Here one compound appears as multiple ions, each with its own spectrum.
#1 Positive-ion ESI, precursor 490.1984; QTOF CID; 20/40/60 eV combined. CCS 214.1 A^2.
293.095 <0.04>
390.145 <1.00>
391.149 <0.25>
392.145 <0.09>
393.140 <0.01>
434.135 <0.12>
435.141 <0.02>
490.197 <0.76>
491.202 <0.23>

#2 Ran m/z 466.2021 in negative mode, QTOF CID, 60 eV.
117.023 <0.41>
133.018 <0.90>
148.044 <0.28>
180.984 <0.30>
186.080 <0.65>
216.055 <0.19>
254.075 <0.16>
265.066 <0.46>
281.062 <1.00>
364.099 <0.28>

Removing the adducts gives 467.2092 from 490.1984 as [M+Na]+; 467.2094 from 466.2021 as [M-H]-.
{"formula": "C22H33N3O6S", "fragments": "from the [M+Na]+ precursor, 434.135 C18H25N3NaO6S+, 390.145 C17H25N3NaO4S+, 293.095 C14H17N2O3S+", "name": "tert-butyl 2-{[2-methoxy-5-(piperidine-1-sulfonyl)phenyl]carbamoyl}pyrrolidine-1-carboxylate", "smiles": "COc1ccc(S(=O)(=O)N2CCCCC2)cc1NC(=O)C1CCCN1C(=O)OC(C)(C)C"}
